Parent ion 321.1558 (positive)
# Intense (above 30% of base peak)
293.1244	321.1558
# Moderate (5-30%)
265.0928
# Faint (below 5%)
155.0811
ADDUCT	[M+H]+
FORMULA	C15H20N4O4
PRECURSOR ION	C15H21N4O4+
SMILES	O(CC)c1cc(OCC)nc(-n2ncc(C(=O)OCC)c2C)n1
INSTRUMENT	Orbitrap ID-X
COLLISION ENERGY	NCE 20%
